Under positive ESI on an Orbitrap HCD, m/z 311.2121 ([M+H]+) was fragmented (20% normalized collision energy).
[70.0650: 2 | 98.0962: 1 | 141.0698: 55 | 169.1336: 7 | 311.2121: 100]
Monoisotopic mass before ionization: 310.2045. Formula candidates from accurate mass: C12H28ClFN6 (+0.1 ppm), C20H26N2O (+1.0 ppm), C10H24F2N8O (+2.3 ppm), C17H27FN2O2 (-2.7 ppm), C18H31O2P (-4.3 ppm); 8 CHNOPSFCl formulas within 5 ppm. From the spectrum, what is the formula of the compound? C20H26N2O. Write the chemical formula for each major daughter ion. 169.1336 C9H17N2O+, 141.0698 C11H9+. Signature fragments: 70.0650 = pyrrolinium (proline/pyrrolidine immonium). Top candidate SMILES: CC(C)(C)NC(=O)C1CCN(Cc2cccc3ccccc23)C1.
